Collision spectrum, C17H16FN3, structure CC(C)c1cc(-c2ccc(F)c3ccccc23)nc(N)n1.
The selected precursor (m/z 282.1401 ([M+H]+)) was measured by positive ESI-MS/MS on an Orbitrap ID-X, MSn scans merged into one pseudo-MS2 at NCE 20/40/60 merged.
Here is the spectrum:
[266.1089 <100> [C16H13FN3+] 282.1404 <68> [C17H17FN3+] 238.0777 <16> [C14H9FN3+] 249.0824 <14> [C16H10FN2+] 267.1169 <13> [C16H14FN3+] 225.0950 <11> 224.0872 <9> 222.0716 <9>]
